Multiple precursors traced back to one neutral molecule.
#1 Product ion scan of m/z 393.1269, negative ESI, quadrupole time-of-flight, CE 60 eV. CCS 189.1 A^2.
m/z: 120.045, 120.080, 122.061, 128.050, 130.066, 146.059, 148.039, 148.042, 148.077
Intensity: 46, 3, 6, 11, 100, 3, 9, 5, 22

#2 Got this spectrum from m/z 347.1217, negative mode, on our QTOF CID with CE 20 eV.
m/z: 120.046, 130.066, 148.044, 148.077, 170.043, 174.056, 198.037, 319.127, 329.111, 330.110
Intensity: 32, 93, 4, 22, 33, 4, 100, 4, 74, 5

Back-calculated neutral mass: 348.1287 from 393.1269 as [M+HCOO]-; 348.1290 from 347.1217 as [M-H]-.
- Which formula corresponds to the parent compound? C18H18F2N2O3
- Give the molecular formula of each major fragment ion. from the [M+HCOO]- precursor, 148.077 C9H10NO-; 148.039 C8H6NO2-; 130.066 C9H8N-; 128.050 C9H6N-; 120.045 C7H6NO-
- SMILES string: OC1Cc2ccccc2C1NC(=O)NCc1cccc(OC(F)F)c1
